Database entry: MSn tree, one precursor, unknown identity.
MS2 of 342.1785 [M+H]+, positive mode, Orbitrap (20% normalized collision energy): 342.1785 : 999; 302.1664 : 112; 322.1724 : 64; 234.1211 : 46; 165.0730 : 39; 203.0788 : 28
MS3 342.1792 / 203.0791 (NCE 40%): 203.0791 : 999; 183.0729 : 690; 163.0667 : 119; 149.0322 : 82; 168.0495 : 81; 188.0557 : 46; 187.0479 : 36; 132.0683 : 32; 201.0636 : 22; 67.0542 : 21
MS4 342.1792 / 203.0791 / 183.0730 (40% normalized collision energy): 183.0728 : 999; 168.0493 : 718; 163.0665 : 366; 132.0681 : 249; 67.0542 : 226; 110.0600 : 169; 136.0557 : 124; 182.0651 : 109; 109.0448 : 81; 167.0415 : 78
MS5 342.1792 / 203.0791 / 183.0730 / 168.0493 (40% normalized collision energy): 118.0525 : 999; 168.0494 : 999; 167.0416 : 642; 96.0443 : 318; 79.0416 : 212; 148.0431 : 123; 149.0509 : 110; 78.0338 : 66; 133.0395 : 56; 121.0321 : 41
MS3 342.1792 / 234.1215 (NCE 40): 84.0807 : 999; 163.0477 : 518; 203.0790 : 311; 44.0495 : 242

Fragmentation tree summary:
C17H23F3N3O+, minus C8H13NO gives C9H10F3N2+, minus FH gives C9H9F2N2+, minus CH3 gives C8H6F2N2+
C17H23F3N3O+, minus C7H8O gives C10H15F3N3+
Anyone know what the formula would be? C17H22F3N3O. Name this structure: N-methyl-N-{[2-(trifluoromethyl)-5H,6H,7H,8H-imidazo[1,2-a]pyridin-6-yl]methyl}hept-6-ynamide. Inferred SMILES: C#CCCCCC(=O)N(C)CC1CCc2nc(C(F)(F)F)cn2C1.
